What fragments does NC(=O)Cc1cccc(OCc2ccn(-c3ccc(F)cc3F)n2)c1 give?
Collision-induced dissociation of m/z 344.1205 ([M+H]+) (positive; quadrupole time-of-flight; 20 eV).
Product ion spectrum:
# s, above 30% of base peak
193.0577,327.0944
# m, 5-30%
299.0994
# w, below 5%
344.1217
